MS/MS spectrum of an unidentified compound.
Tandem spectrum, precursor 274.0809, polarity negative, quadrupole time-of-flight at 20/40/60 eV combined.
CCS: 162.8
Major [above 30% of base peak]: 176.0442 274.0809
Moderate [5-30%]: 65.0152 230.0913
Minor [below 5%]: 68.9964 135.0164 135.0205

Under [M-H]-, neutral M equals 274.0809 + 1.0073 = 275.0882 Da.
formula_candidates=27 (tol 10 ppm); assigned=C11H12F3N3O2; error=+0.1 ppm; rdbe=6
Assign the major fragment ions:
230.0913 C10H11F3N3-, loss of carbon dioxide (CO2)
176.0442 C6H5F3N3-, loss of C5H6O2
Matched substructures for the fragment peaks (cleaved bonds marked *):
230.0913 *C1(CNc2cc(C(F)(F)F)nc(C)n2)CC1
176.0442 *Nc1cc(C(F)(F)F)nc(C)n1
Best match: 1-({[2-methyl-6-(trifluoromethyl)pyrimidin-4-yl]amino}methyl)cyclopropane-1-carboxylic acid (C11H12F3N3O2), SMILES Cc1nc(NCC2(C(=O)O)CC2)cc(C(F)(F)F)n1
